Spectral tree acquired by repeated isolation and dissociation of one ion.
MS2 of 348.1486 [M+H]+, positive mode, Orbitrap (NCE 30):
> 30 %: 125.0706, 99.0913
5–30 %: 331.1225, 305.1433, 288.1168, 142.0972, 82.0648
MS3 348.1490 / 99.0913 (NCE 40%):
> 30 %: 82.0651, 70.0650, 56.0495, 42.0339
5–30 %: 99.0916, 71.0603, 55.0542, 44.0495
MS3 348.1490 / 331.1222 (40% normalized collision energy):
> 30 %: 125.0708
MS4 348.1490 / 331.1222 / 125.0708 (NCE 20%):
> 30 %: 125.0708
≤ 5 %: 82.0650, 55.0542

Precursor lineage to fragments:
C16H22N5O2S+, minus C11H11N3O2S gives C5H11N2+
C16H22N5O2S+, minus H3N gives C16H19N4O2S+, minus C10H10N2OS gives C6H9N2O+
Question: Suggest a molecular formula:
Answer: C16H21N5O2S
Question: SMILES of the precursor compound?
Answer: N#Cc1c(NC(=O)CN2CCC(NC(N)=O)C2)sc2c1CCCC2
